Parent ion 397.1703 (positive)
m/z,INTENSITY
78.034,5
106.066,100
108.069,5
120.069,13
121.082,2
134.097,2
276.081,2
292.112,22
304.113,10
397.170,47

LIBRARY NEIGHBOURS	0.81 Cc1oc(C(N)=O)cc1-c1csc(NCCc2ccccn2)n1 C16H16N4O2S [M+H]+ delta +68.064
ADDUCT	[M+H]+
FORMULA	C21H24N4O2S
FRAGMENTS	304.113 C15H18N3O2S+; 292.112 C14H18N3O2S+; 120.069 C7H8N2+; 108.069 C6H8N2+; 106.066 C7H8N+; 78.034 C5H4N+
GROUPS	aniline nitrogen, sulfonamide, benzene ring, pyridine
SMILES	CCN(c1ccccc1)S(=O)(=O)c1ccc(N(C)CCc2ccccn2)nc1
INSTRUMENT	Bruker timsTOF Pro 2
COLLISION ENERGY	stepped 20/40/60 eV
CCS	194.1
